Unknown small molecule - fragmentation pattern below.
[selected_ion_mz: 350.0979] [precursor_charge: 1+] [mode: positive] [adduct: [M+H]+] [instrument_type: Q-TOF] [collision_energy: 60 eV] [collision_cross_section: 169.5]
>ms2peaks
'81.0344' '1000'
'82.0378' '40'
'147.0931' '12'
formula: C16H16FN3O3S
smiles: Cc1nc(S(=O)(=O)N(Cc2ccco2)c2ccccc2F)cn1C
name: N-(2-fluorophenyl)-N-[(furan-2-yl)methyl]-1,2-dimethyl-1H-imidazole-4-sulfonamide
